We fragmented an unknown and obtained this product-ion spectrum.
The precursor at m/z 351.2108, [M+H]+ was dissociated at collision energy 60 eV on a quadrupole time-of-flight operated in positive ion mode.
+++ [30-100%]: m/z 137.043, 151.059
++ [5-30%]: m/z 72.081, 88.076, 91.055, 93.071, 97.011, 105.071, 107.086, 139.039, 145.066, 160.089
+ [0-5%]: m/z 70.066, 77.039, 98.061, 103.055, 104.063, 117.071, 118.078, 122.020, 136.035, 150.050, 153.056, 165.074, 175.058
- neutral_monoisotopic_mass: 350.2028
- MolecularFormula: C19H30N2O2S
- Which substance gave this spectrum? 3-[(3,4-dimethylphenyl)sulfanyl]-N-[2-methyl-2-(morpholin-4-yl)propyl]propanamide
- SMILES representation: Cc1ccc(SCCC(=O)NCC(C)(C)N2CCOCC2)cc1C
